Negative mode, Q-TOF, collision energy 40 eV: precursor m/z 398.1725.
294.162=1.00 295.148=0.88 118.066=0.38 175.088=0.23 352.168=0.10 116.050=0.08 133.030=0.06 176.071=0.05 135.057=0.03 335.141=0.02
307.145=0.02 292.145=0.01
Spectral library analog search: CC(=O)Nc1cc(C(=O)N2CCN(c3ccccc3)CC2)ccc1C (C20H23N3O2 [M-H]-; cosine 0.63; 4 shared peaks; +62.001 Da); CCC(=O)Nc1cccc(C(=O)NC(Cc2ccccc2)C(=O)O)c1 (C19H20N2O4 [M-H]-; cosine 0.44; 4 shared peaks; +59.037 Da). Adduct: [M+HCOO]-. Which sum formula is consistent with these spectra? C20H23N3O3. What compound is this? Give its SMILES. N(CC(C)N1CCc2ccccc21)C(=O)c1cccc(OCC(N)=O)c1. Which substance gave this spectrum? 3-(carbamoylmethoxy)-N-[2-(2,3-dihydro-1H-indol-1-yl)propyl]benzamide.
